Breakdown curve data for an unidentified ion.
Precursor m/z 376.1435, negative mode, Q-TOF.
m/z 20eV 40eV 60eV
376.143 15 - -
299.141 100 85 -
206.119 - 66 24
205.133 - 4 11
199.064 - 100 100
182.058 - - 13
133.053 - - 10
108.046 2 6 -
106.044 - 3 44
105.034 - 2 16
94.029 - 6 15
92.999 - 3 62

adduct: [M-H]-
fragments: 299.141 C17H19N2O3-; 205.133 C12H17N2O-; 105.034 C7H5O-; 94.029 C5H4NO-
formula: C19H24ClN3O3
smiles: CCN(CC)C(=O)Cc1ccc(NC(=O)CCc2c(C)noc2Cl)cc1
name: 3-(5-chloro-3-methyl-1,2-oxazol-4-yl)-N-{4-[(diethylcarbamoyl)methyl]phenyl}propanamide
